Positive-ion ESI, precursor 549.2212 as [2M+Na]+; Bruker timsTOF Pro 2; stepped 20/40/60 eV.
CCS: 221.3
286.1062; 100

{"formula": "C14H17NO4"}
